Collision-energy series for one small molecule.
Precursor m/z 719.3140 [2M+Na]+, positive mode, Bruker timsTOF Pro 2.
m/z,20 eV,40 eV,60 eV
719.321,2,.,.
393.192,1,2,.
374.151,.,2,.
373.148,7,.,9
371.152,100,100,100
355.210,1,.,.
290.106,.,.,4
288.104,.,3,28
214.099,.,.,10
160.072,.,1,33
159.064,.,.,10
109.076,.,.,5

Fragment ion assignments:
159.064 C6H8N4Na+
Formula:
C17H24N4O2S
Structure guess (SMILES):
c1cc(C(C)(C)C)cc(S(=O)(=O)C(C)c2nnnn2C2CC2)c1C
Annotated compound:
5-[1-(5-tert-butyl-2-methylbenzenesulfonyl)ethyl]-1-cyclopropyl-1H-1,2,3,4-tetrazole
